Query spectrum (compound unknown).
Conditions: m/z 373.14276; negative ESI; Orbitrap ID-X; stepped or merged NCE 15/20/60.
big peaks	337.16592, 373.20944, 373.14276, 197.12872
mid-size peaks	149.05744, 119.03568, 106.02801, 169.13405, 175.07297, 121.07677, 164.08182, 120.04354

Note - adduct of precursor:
[M+Cl]-
Assigned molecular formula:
C19H22N4O2
Detected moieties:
amide; alcohol; benzene ring; indole; imidazole
Structure, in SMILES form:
O=C(NC(CO)Cc1c[nH]c2ccccc12)C1CCc2nccn2C1
